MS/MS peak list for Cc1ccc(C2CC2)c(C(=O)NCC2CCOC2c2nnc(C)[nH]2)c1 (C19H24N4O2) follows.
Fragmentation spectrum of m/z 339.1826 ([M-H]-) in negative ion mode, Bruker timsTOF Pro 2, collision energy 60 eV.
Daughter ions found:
major (over 30%)	122.073
moderate (5 to 30%)	110.036 / 121.065 / 132.057 / 134.073
minor (up to 5%)	96.056
